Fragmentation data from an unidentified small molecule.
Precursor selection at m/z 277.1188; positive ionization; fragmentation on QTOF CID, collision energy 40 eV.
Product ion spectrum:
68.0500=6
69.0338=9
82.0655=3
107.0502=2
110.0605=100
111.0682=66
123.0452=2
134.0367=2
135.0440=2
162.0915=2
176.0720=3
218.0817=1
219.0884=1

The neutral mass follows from [M+H]+ as 277.1188 - 1.0073 = 276.1115 Da.
Of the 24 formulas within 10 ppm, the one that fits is C14H16N2O4 (+1.9 ppm, RDBE 8).
Formulas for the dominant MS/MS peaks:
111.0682 C6H9NO+, loss of C8H8NO3
110.0605 C6H8NO+, loss of C8H9NO3
68.0500 C4H6N+, loss of C10H11NO4
Substructure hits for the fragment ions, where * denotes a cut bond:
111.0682 *Cc1nc(C)c(C)o1
110.0605 *Cc1nc(C)c(C)o1
The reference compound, Cc1nc(COc2ccc(OCC(N)=O)cc2)oc1C, has the formula C14H16N2O4.
